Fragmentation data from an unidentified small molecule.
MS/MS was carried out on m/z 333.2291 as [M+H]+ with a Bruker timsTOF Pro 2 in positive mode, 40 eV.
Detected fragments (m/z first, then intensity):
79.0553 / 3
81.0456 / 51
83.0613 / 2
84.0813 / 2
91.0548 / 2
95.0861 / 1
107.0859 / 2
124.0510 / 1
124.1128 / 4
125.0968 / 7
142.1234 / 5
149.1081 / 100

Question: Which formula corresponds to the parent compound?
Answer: C18H28N4O2
Question: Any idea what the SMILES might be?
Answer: CC1(NC(=O)NCc2ccn(C3CCCC3)n2)CCOC1C1CC1
